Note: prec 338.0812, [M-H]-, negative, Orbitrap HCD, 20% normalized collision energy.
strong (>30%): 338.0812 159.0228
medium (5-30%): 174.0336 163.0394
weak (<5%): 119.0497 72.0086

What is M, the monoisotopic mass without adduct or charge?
339.0889
Parent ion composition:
C14H16N3O5S-
Formula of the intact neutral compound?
C14H17N3O5S
Proposed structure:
Cc1c(S(=O)(=O)NC(Cc2ccc(O)cc2)C(=O)O)cnn1C
